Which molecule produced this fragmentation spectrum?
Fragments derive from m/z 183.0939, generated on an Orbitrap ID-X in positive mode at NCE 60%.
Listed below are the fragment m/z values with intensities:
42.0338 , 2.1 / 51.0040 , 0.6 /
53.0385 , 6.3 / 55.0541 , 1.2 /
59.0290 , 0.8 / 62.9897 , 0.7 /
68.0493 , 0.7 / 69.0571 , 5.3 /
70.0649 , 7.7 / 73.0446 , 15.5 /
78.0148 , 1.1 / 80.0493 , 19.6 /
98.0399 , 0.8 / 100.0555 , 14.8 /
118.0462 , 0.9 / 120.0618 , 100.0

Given [M+H]+, one obtains M = 183.0939 - 1.0073 = 182.0866 Da.
4 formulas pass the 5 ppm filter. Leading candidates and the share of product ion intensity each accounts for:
C6H12F2N2O2 -0.3 ppm, 75%
C11H15Cl +2.2 ppm, 4%
C7H16FO2P -3.1 ppm, 10%
C8H16ClFO -4.1 ppm, 0%
Since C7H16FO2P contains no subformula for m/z 120.0618, and C6H12F2N2O2 yields C5H8F2N+, the latter is preferred.
The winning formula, C6H12F2N2O2, shows a -0.3 ppm deviation and RDBE 1.
Candidate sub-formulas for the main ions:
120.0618 C5H8F2N+, loss of CH5NO2
100.0555 C5H7FN+, loss of CH6FNO2
70.0649 C4H8N+, loss of C2H5F2NO2
69.0571 C4H7N+, loss of C2H6F2NO2
What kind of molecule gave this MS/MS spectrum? Carboxylic acids and derivatives / Amino acids, peptides, and analogues
Identity: Eflornithine, C6H12F2N2O2, structure NCCCC(N)(C(=O)O)C(F)F.
